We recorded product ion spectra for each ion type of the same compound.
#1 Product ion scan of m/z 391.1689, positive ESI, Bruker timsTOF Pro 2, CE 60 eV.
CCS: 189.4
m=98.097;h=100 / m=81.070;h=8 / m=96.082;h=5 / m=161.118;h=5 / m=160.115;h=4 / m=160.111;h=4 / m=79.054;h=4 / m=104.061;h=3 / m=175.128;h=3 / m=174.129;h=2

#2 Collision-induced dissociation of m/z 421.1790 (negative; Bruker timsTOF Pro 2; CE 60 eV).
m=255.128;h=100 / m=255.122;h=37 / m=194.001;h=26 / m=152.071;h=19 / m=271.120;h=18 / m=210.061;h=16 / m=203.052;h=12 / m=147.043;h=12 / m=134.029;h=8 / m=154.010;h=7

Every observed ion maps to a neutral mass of 422.1878 from 391.1689 as [M+H-CH3OH]+, 422.1863 from 421.1790 as [M-H]-.
formula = C21H30N2O5S
fragments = from the [M-H]- precursor, 210.061 C10H12NO2S-, 154.010 C7H6O2S-, 152.071 C8H10NO2-, 134.029 C4H8NO2S-
smiles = COC(=O)C1(NC(=O)CCc2ccc(S(=O)(=O)N3CCCC3)cc2)CCCCC1
